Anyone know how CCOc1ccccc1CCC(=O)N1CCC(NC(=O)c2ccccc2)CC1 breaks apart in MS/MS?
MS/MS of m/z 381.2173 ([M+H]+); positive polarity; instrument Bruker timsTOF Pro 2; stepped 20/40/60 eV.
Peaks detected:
#m/z (Th),norm. int.
205.1344,100.0
381.2179,81.6
149.0604,45.6
105.0337,44.6
107.0494,36.2
84.0809,36.0
135.0810,21.5
91.0542,18.4
Ion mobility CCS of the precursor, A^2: 197.3
